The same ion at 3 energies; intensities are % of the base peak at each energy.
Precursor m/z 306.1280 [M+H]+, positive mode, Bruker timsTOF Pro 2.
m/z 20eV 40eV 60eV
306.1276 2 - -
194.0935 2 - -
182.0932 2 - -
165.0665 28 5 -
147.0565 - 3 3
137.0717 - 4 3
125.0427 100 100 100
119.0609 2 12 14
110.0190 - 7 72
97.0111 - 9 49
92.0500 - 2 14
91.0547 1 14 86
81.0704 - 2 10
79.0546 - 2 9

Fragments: 165.0665 C8H9N2O2+; 125.0427 C7H9S+; 119.0609 C7H7N2+; 110.0190 C6H6S+; 97.0111 C5H5S+; 92.0500 C6H6N+
Formula: C15H19N3O2S
Smiles: CCc1ccc(CNC(=O)c2c[nH]nc2C2CCOC2)s1
